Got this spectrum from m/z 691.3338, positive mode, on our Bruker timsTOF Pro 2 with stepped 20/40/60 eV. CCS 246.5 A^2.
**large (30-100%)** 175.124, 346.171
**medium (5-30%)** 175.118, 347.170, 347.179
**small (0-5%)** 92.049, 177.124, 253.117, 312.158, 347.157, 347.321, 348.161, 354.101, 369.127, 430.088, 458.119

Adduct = [2M+H]+
Neutral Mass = 345.1623
Formula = C17H23N5OS
Smiles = CCCc1nnc(NC(=O)C2CCCCN2Cc2cccnc2)s1
